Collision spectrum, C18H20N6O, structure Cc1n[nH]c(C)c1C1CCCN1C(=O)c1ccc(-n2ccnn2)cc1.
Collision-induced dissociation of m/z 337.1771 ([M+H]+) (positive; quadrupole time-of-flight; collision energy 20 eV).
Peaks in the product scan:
144.045 <1.00>, 149.108 <0.03>, 172.051 <0.13>, 192.113 <0.02>, 213.103 <0.02>, 241.109 <0.06>, 309.171 <0.14>, 337.178 <0.40>
